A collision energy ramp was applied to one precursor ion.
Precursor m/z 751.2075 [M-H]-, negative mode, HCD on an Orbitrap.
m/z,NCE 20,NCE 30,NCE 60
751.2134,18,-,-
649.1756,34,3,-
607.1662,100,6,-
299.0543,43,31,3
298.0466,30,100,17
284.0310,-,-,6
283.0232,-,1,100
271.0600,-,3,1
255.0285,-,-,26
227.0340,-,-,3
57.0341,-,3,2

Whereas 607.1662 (C28H31O15-) is the most intense fragment under gentle conditions, 283.0232 (C15H7O6-) prevails under harsh ones.
- Can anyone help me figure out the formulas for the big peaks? 649.1756 C30H33O16-; 607.1662 C28H31O15-; 299.0543 C16H11O6-; 298.0466 C16H10O6-; 283.0232 C15H7O6-; 255.0285 C14H7O5-
- Best-fit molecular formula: C34H40O19
- Suggested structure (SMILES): COc1cc(O)c2c(=O)c(OC3OC(COC(=O)CC(C)(O)CC(=O)O)C(OC4OC(C)C(O)C(O)C4O)C(O)C3O)c(-c3ccc(O)cc3)oc2c1
